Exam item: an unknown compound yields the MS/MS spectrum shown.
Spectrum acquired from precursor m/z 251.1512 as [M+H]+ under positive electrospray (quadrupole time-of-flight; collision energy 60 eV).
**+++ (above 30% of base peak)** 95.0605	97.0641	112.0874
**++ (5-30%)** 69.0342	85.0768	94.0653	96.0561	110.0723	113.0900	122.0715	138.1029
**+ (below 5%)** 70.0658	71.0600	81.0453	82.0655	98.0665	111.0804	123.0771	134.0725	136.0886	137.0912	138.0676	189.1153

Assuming [M+H]+, what neutral mass results? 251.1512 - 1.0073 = 250.1439 Da.
A 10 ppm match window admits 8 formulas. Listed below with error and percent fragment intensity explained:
C9H19FN4O3 -0.8 ppm, 70%
C10H23N2O3P -2.8 ppm, 85%
C12H18N4O2 +3.8 ppm, 97%
C9H22N4O2S -9.7 ppm, 66%
Highest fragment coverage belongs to C12H18N4O2, which deviates by +3.8 ppm and has RDBE 6.
Fragment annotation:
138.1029 C7H12N3+, loss of C5H7NO2
122.0715 C6H8N3+, loss of C6H11NO2
112.0874 C5H10N3+, loss of C7H9NO2
110.0723 C5H8N3+, loss of C7H11NO2
97.0641 C6H9O+, loss of C6H10N4O
96.0561 C4H6N3+, loss of C8H13NO2
95.0605 C5H7N2+, loss of C7H12N2O2
85.0768 C4H9N2+, loss of C8H10N2O2
69.0342 C4H5O+, loss of C8H14N4O
Give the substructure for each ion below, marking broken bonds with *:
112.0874 *Nc1cc(C)n(C)n1
110.0723 *Nc1cc(C)n(C)n1
95.0605 *c1cc(C)n(C)n1
69.0342 *C(=O)CC(*)C
ID: Cc1cc(NC(=O)C2CC(C)CC(=O)N2)nn1C  FORMULA: C12H18N4O2
